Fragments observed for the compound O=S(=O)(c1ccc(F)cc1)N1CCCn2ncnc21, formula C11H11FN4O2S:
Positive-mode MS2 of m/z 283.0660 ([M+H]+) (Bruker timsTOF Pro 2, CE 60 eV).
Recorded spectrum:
123.067 [100.0]
96.057 [12.9]
70.040 [11.9]
109.051 [7.1]
82.040 [7.0]
84.056 [6.1]
69.033 [3.6]
69.045 [2.2]
CCS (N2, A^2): 153.9
